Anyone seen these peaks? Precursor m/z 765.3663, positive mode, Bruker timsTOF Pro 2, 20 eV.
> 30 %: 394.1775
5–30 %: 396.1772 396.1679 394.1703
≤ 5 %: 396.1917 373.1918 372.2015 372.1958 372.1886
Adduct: [2M+Na]+
Neutral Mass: 371.1879
Formula: C17H29N3O4S
